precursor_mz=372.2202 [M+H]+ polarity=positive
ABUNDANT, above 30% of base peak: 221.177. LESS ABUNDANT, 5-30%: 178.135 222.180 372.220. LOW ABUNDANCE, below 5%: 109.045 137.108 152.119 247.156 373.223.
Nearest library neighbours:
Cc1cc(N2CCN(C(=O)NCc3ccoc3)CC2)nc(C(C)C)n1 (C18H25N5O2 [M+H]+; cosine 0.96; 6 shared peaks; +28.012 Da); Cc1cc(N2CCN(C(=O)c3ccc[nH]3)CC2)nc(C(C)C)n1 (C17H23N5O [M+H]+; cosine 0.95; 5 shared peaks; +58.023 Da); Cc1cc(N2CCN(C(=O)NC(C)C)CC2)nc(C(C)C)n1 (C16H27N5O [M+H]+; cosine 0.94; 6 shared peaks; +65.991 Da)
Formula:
C20H26FN5O
Output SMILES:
Cc1cc(N2CCN(C(=O)NCc3ccc(F)cc3)CC2)nc(C(C)C)n1
MS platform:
Bruker timsTOF Pro 2
Which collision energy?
40 eV
CCS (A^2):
182.3
